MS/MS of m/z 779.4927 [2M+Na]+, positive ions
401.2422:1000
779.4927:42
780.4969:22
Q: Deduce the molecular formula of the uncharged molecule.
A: C21H34N2O4
Q: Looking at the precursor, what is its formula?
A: C42H68N4NaO8+
Q: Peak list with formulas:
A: 401.2422 C21H34N2NaO4+
Q: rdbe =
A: 6
Q: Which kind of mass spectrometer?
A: Bruker timsTOF Pro 2
Q: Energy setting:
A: stepped 20/40/60 eV
Q: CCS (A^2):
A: 275.7
